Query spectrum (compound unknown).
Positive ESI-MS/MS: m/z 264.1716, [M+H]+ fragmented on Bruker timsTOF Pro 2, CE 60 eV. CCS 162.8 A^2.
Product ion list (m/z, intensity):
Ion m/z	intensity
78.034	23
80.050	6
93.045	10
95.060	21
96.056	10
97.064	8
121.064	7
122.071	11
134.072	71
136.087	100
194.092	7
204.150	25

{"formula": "C14H21N3O2", "name": "methyl 3-(cyclopentylmethyl)-5H,6H,7H,8H-[1,2,4]triazolo[4,3-a]pyridine-7-carboxylate", "smiles": "n12c(CC3CCCC3)nnc1CC(C(=O)OC)CC2"}
